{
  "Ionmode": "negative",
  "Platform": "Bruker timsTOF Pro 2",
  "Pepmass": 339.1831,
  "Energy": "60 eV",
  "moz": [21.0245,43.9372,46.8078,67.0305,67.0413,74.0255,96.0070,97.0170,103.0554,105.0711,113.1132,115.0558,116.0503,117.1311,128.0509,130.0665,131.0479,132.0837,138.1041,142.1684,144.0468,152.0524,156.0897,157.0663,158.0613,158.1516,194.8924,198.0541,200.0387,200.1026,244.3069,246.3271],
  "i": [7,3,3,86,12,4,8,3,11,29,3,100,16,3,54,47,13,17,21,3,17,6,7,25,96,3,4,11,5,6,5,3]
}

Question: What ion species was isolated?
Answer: [M-H]-
Question: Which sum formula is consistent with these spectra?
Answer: C19H24N4O2
Question: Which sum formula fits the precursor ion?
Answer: C19H23N4O2-
Question: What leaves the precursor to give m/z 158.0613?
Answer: C9H15N3O
Question: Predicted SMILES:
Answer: CC(=O)N1Cc2ccccc2CC1C(=O)NCC(C)Cn1cccn1
